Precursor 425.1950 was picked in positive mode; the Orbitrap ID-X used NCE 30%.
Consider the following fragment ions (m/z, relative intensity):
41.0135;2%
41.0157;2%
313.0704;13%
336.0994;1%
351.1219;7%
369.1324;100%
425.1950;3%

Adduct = [M+H]+
Neutral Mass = 424.1886
Precursor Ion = C25H29O6+
Fragments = 369.1324 C21H21O6+, 351.1219 C21H19O5+, 313.0704 C17H13O6+
Neutral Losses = C4H8 (butene) to 369.1324
Formula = C25H28O6
Rdbe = 12
Class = Benzopyrans
Np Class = Shikimates and Phenylpropanoids; Xanthones; Plant xanthones
Groups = phenol; methoxy; benzene ring; prenyl
Smiles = COc1cc2oc3cc(O)c(CC=C(C)C)c(O)c3c(=O)c2c(CC=C(C)C)c1OC
Name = Cowaxanthone B
Reported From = Garcinia cowa
